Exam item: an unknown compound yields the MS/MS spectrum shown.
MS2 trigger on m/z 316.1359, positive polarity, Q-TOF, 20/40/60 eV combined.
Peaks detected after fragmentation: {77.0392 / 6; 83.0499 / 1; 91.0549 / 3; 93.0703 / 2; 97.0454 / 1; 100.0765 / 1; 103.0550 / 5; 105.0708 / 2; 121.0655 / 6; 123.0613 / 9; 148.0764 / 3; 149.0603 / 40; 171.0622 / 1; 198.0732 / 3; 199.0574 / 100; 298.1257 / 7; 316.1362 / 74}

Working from [M+H]+: M = 316.1359 - 1.0073 = 315.1286 Da.
Of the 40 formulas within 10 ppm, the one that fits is C15H19F2NO4 (+1.3 ppm, RDBE 6).
Proposed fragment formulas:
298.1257 C15H18F2NO3+, loss of water (H2O)
199.0574 C10H9F2O2+, loss of C5H11NO2
198.0732 C10H10F2NO+, loss of C5H10O3
Which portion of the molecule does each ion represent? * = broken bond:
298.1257 *CC1(NC(=O)c2cc(C)c(OC(F)F)c(C)c2)CCOC1
199.0574 *C(=O)c1cc(C)c(OC(F)F)c(C)c1
Name: 4-(difluoromethoxy)-N-[3-(hydroxymethyl)oxolan-3-yl]-3,5-dimethylbenzamide; Formula: C15H19F2NO4; SMILES: Cc1cc(C(=O)NC2(CO)CCOC2)cc(C)c1OC(F)F
